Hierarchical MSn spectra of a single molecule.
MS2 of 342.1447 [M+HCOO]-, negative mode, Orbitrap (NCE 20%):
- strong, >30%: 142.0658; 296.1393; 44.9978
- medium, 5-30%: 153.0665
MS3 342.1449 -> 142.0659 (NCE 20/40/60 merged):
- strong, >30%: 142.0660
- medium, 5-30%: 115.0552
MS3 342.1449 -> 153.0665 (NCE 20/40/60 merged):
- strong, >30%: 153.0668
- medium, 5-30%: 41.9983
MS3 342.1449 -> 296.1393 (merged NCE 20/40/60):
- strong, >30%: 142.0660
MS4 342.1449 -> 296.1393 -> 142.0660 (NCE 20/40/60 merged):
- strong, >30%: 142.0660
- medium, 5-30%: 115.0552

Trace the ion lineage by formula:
C18H20N3O4- -(C8H12N2O4)-> C10H8N-
C18H20N3O4- -(C11H11NO2)-> C7H9N2O2-
C18H20N3O4- -(CH2O2)-> C17H18N3O2- -(C7H10N2O2)-> C10H8N-
- Give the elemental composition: C17H19N3O2
- SMILES: c1cc(NC(=O)NCC(=O)N2CCCC2)cc2ccccc12
